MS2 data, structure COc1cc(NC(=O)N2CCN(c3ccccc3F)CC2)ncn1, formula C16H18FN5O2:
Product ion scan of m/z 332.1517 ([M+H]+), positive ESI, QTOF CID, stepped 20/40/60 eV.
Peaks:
| m/z | rel. int. | ion |
|---|---|---|
| 91.0546 | 3 |  |
| 111.0193 | 38 |  |
| 118.0653 | 2 | C8H8N+ |
| 138.0717 | 34 | C8H9FN+ |
| 152.0460 | 100 | C6H6N3O2+ |
| 181.1142 | 94 | C10H14FN2+ |
Collision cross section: 181.1
